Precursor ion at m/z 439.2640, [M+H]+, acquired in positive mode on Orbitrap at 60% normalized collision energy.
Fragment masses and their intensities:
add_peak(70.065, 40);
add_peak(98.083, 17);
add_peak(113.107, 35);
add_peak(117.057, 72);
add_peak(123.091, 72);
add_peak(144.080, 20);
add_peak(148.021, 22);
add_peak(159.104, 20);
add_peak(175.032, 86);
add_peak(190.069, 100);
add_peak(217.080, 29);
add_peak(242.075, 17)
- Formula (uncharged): C24H34N6S
- SMILES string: CC(C)c1ccc(-c2cn3nc(N4CCC(CN5CCN(C)CC5)CC4)sc3n2)cc1
